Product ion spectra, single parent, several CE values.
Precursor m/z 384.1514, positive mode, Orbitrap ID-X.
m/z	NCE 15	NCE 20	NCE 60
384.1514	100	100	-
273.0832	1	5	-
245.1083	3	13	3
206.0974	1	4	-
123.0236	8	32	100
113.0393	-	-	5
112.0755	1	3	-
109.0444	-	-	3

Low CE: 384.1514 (C21H20F2N3O2+) most intense. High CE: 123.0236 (C7H4FO+) most intense.
- Ion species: [M+H]+
- Interpreted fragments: 245.1083 C14H14FN2O+, 123.0236 C7H4FO+
- Determine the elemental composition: C21H19F2N3O2
- Connectivity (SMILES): O=C(c1ccc(F)cc1)N1CCCC(c2nnc(Cc3ccc(F)cc3)o2)C1
